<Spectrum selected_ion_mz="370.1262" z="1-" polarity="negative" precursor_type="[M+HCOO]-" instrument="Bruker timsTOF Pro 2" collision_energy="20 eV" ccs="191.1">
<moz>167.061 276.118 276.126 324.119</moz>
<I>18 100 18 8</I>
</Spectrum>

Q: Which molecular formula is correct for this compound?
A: C15H23N3OS2
Q: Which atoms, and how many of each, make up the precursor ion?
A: C16H24N3O3S2-
Q: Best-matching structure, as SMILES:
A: CSC1(CNC(=O)NC(c2ncc(C)s2)C2CC2)CCC1
Q: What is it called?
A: 1-[cyclopropyl(5-methyl-1,3-thiazol-2-yl)methyl]-3-{[1-(methylsulfanyl)cyclobutyl]methyl}urea
